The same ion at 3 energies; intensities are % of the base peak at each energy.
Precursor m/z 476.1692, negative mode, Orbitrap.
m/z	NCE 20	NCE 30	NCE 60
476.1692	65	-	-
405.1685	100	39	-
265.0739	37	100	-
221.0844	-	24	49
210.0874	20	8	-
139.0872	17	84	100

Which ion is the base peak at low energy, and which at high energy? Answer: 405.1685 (C20H26ClN4O3-) and 139.0872 (C7H11N2O-), respectively.
Precursor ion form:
[M-H]-
Fragmentation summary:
405.1685 C20H26ClN4O3-, 221.0844 C12H14ClN2-, 210.0874 C9H12N3O3-, 139.0872 C7H11N2O-
What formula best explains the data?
C22H28ClN5O5
Structure, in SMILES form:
CC(C)(C)C(NC(=O)c1ccc(N)c(Cl)c1)C(=O)N1CCCC1C(=O)NC(C#N)CC(=O)O
